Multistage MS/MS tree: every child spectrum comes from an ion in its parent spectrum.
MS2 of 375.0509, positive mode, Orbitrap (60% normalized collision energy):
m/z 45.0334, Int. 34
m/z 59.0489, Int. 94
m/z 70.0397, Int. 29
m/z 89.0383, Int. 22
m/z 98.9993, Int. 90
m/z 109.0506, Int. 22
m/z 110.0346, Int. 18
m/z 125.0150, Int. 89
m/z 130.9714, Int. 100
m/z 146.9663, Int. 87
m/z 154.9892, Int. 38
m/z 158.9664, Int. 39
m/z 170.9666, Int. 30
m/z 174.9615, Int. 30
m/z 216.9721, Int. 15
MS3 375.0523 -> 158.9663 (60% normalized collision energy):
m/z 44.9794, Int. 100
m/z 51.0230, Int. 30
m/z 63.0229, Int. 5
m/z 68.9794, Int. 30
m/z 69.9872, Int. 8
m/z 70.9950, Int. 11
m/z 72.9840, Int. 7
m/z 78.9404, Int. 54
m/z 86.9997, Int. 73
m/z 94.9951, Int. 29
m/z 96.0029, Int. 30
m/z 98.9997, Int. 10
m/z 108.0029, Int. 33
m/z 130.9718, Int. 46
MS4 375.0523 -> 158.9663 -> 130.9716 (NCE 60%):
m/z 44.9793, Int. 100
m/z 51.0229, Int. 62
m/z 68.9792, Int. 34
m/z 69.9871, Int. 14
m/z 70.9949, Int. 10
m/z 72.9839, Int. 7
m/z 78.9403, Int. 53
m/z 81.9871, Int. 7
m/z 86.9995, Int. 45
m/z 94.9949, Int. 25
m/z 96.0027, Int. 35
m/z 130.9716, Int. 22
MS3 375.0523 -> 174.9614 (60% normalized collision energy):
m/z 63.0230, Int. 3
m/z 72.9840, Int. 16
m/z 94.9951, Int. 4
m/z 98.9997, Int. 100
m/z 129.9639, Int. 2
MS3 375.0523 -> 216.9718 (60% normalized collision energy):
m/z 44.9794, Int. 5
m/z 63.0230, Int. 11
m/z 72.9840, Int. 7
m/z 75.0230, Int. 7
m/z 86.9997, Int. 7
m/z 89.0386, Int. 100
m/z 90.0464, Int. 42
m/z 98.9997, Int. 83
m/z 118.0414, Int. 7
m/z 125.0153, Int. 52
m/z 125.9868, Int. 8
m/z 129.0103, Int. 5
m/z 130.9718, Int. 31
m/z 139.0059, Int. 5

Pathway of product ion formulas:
C13H16ClN4O5S+ -(C7H12N4O4)-> C6H4ClOS+ -(CO)-> C5H4ClS+
C13H16ClN4O5S+ -(C7H12N4O3)-> C6H4ClO2S+
C13H16ClN4O5S+ -(C5H10N4O2)-> C8H6ClO3S+
Question: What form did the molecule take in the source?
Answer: [M+H]+
Question: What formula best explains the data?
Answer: C13H15ClN4O5S
Question: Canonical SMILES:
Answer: COCCOc1ccc(Cl)cc1S(=O)(=O)NC(=O)Cn1cncn1
